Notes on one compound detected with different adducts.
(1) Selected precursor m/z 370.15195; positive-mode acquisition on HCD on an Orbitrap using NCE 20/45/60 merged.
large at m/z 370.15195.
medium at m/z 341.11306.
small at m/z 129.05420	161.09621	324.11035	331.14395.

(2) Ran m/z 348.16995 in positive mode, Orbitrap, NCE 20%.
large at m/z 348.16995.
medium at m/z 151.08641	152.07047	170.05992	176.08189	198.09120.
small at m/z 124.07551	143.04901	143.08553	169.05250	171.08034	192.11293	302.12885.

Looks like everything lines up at 347.1627 from 370.15195 as [M+Na]+; 347.1627 from 348.16995 as [M+H]+ neutral.
FORMULA	C21H21N3O2
FRAGMENTS	from the [M+H]+ precursor, 302.12885 C19H16N3O+, 198.09120 C13H12NO+, 176.08189 C9H10N3O+, 170.05992 C11H8NO+, 151.08641 C8H11N2O+
SMILES	CCOc1ccc2ccccc2c1C=NNC(=O)c1ccc(CC)cn1
NAME	N'-[(2-ethoxy-1-naphthyl)methylene]-5-ethyl-2-pyridinecarbohydrazide
